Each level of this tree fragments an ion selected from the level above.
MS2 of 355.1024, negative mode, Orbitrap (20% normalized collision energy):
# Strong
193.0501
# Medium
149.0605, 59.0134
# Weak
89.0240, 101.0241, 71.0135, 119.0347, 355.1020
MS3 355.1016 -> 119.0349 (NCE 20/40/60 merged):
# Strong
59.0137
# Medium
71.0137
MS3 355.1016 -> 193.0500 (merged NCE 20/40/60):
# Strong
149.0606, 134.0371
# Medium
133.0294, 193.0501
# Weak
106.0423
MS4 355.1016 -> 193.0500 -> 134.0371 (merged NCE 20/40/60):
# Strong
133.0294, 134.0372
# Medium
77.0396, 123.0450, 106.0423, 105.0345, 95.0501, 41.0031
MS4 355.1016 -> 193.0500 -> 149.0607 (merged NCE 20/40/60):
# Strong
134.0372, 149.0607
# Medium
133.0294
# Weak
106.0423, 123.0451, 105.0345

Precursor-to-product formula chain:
C16H19O9- -(C12H12O5)-> C4H7O4-
C16H19O9- -(C6H10O5)-> C10H9O4- -(C2H3O2)-> C8H6O2-
C16H19O9- -(C6H10O5)-> C10H9O4- -(CO2)-> C9H9O2-
Question: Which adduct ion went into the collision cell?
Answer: [M-H]-
Question: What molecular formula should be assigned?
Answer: C16H20O9
Question: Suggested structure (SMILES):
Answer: COc1ccc(C=CC(=O)O)c(OC2OC(CO)C(O)C(O)C2O)c1
Question: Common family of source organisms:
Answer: Asteraceae
